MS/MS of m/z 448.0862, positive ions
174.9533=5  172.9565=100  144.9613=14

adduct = [M+H]+
formula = C18H23Cl2N3O4S
precursor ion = C18H24Cl2N3O4S+
fragments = 144.9613 C6H3Cl2+
smiles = NS(=O)(=O)CC1CCCN(C(=O)C2CCCN2C(=O)c2cc(Cl)cc(Cl)c2)C1
name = {1-[1-(3,5-dichlorobenzoyl)pyrrolidine-2-carbonyl]piperidin-3-yl}methanesulfonamide
instrument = Bruker timsTOF Pro 2
collision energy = 60 eV
ccs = 200.6
